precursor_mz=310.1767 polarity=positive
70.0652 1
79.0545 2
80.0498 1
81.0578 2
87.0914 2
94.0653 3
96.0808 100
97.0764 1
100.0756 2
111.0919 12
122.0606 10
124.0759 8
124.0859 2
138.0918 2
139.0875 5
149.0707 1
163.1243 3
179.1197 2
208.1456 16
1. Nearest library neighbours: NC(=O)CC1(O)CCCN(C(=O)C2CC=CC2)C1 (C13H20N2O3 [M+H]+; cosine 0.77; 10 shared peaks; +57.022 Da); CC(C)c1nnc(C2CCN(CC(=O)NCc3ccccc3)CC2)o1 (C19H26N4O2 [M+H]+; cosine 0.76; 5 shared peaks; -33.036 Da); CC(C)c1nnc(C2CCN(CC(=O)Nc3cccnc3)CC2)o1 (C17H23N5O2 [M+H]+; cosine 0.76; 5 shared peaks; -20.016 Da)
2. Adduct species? [M+H]+
3. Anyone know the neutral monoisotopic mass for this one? 309.1689
4. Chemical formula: C15H23N3O4
5. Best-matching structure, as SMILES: O=C(N1CCCC(O)(Cc2nc(C(C)C)no2)C1)C1(O)CC1
6. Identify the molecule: 1-(1-hydroxycyclopropanecarbonyl)-3-{[3-(propan-2-yl)-1,2,4-oxadiazol-5-yl]methyl}piperidin-3-ol
7. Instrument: Bruker timsTOF Pro 2
8. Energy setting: 40 eV
9. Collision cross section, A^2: 168.4
